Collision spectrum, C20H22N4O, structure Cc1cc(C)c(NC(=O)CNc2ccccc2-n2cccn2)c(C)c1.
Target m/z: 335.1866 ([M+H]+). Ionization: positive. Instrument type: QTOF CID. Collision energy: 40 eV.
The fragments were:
[(119.0608,3) [C7H7N2+];(131.0614,5) [C8H7N2+];(132.0685,35) [C8H8N2+];(143.0621,4) [C9H7N2+];(145.0765,28) [C9H9N2+];(155.0610,18) [C10H7N2+];(171.0797,4);(172.0874,100) [C10H10N3+]]
Ion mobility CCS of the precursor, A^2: 180.7
